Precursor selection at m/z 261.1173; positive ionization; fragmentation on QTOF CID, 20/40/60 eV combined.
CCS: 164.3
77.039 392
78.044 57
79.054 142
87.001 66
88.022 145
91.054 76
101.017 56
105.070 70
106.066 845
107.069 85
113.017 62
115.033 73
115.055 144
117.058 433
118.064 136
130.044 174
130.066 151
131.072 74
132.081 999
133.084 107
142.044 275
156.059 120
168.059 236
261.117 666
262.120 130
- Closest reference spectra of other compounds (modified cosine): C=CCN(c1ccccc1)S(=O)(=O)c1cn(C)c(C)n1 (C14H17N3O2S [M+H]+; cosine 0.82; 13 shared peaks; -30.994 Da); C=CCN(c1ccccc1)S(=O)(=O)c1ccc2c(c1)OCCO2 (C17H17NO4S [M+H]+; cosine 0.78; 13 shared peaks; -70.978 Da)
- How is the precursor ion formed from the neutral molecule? [M+H]+
- Candidate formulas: C13H16N4S (+1.8 ppm), C15H17ClN2 (+7.7 ppm), C5H15ClF2N8 (+9.2 ppm); 17 CHNOPSFCl formulas within 10 ppm
- Anyone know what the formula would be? C13H16N4S
- Peak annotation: 132.081 C9H10N+, 117.058 C8H7N+, 106.066 C7H8N+
- Structure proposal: CCc1nsc(N2CC(Nc3ccccc3)C2)n1
- Identified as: 1-(3-ethyl-1,2,4-thiadiazol-5-yl)-N-phenylazetidin-3-amine
